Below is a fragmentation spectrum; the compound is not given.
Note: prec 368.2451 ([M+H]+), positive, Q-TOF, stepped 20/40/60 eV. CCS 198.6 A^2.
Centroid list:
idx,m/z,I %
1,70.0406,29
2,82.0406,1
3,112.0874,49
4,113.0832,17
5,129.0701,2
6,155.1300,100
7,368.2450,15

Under [M+H]+, neutral M equals 368.2451 - 1.0073 = 367.2378 Da.
Of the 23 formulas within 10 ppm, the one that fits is C21H29N5O (+1.7 ppm, RDBE 10).
Proposed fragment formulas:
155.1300 C7H15N4+, loss of C14H15NO
113.0832 C4H9N4+, loss of C17H21NO
112.0874 C5H10N3+, loss of C16H20N2O
70.0406 C2H4N3+, loss of C19H26N2O
Everything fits C1CC2Cc3ccccc3CC1C2NC(=O)N(C)Cc1nncn1C(C)C, a C21H29N5O molecule.
